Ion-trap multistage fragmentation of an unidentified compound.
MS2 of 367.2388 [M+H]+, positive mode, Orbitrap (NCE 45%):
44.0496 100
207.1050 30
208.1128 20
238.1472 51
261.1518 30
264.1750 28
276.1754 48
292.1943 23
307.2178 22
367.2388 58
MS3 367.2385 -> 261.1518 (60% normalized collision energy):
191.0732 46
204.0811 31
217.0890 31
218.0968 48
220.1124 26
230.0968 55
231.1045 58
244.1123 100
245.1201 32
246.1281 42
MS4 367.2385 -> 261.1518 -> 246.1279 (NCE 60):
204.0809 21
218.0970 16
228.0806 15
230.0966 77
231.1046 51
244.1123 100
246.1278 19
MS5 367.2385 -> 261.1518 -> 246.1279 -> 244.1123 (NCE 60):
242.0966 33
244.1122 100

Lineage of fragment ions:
C23H31N2O2+ -(C4H12NO2)-> C19H19N+ -(CH3)-> C18H16N+ -(H2)-> C18H14N+
Question: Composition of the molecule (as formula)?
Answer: C23H30N2O2
Question: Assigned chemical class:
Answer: Ergoline and derivatives / Clavines and derivatives
Question: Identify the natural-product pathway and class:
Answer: Alkaloids; Tryptophan alkaloids; Ergot alkaloids
Question: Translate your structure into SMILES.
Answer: O(C(C)=O)C1C(C)CN(C)C2Cc3c(C(C)(C)C=C)[nH]c4cccc(c34)C12
Question: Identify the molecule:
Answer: Fumigaclavine C
Question: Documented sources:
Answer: Aspergillus fumigatus, Aspergillus sydowii
